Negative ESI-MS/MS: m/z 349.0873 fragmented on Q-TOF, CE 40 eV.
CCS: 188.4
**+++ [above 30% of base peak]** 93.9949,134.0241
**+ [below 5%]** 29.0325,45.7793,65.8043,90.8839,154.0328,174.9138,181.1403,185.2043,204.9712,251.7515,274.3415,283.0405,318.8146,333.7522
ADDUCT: [M-H]-
NEUTRAL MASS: 350.0936
PRECURSOR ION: C16H17N2O5S-
FRAGMENTS: 134.0241 C7H4NO2-
FORMULA: C16H18N2O5S
RDBE: 9
GROUPS: amide; sulfonamide; benzene ring; furan
SMILES: O=C(Nc1ccccc1OCC1CC1)c1coc(S(=O)(=O)NC)c1
